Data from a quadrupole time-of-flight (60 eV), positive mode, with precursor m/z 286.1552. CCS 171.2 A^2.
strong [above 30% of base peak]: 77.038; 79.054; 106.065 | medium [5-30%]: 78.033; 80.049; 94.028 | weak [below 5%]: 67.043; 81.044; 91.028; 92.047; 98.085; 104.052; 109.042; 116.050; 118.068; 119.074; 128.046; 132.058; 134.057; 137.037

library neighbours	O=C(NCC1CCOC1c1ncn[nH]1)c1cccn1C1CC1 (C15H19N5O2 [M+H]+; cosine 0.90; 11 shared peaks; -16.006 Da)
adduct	[M+H]+
neutral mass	285.1477
formula	C16H19N3O2
smiles	CC(C)Oc1ncccc1NC(=O)c1cccn1C1CC1
